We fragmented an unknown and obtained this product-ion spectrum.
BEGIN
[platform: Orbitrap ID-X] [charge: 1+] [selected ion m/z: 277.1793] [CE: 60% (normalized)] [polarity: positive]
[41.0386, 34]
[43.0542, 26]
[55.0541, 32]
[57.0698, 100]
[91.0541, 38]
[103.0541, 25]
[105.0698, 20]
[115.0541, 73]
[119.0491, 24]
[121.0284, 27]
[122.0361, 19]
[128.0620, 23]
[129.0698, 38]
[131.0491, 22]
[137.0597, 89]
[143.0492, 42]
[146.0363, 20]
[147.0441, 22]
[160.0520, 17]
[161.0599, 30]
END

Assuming [M+H]+, subtracting the adduct gives 277.1793 - 1.0073 = 276.1720 Da for the neutral.
Formula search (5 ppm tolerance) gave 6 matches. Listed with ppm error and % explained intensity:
C12H25ClN4O +1.2 ppm, 39%
C11H25N4O2P +1.8 ppm, 32%
C17H24O3 -1.9 ppm, 94%
C10H21FN6O2 +3.7 ppm, 38%
Assigned: C17H24O3; ppm error -1.9; rings + double bonds 6.
Fragments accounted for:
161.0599 C10H9O2+, loss of C7H16O
143.0492 C10H7O+, loss of C7H18O2
137.0597 C8H9O2+, loss of C9H16O
129.0698 C10H9+, loss of C7H16O3
115.0541 C9H7+, loss of C8H18O3
91.0541 C7H7+, loss of C10H18O3; benzyl/tropylium
57.0698 C4H9+, loss of C13H16O3; butyl cation
55.0541 C4H7+, loss of C13H18O3
41.0386 C3H5+, loss of C14H20O3
Bond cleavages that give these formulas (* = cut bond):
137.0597 *C=Cc1ccc(O)c(O*)c1
57.0698 *CCCC
55.0541 *CCCC
What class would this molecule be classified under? Cinnamic acids and derivatives / Hydroxycinnamic acids and derivatives
Taken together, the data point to CCCCCCCC(=O)C=Cc1ccc(O)c(OC)c1 (C17H24O3).
